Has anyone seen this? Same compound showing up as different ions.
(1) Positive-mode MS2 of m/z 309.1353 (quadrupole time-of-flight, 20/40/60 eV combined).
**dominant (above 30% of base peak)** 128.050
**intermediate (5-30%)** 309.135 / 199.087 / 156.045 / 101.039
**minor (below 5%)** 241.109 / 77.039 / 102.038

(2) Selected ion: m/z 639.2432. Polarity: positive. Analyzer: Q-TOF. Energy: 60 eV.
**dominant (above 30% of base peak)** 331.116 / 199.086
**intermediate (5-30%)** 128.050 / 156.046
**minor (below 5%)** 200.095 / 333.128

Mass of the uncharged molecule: 308.1280 from 309.1353 as [M+H]+, 308.1270 from 639.2432 as [2M+Na]+.
1. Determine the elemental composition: C17H16N4O2
2. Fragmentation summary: from the [M+H]+ precursor, 241.109 C13H13N4O+, 199.087 C12H11N2O+, 156.045 C10H6NO+, 128.050 C9H6N+
3. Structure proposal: CN(Cc1noc(C2CC2)n1)C(=O)c1ccc2ccccc2n1
4. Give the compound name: N-[(5-cyclopropyl-1,2,4-oxadiazol-3-yl)methyl]-N-methylquinoline-2-carboxamide
